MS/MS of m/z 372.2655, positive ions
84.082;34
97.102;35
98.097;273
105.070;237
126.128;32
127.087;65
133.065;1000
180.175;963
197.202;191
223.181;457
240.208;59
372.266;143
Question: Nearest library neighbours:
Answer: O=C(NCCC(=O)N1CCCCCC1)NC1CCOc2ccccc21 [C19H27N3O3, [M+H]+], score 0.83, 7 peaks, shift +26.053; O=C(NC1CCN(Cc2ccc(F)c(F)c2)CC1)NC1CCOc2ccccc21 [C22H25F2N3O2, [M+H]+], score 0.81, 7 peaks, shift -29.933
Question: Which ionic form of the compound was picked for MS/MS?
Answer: [M+H]+
Question: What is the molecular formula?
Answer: C22H33N3O2
Question: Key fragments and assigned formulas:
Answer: 223.181 C13H23N2O+, 180.175 C12H22N+, 133.065 C9H9O+, 105.070 C8H9+, 98.097 C6H12N+
Question: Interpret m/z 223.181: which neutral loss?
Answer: C9H11NO
Question: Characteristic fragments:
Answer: 84.082 = tetrahydropyridinium (piperidine type)
Question: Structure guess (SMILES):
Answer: C1CC(NC(=O)NC2CCOc3ccccc32)CCN1CC1CCCCC1
Question: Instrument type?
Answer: Bruker timsTOF Pro 2
Question: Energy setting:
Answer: 40 eV
Question: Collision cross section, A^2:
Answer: 194.6
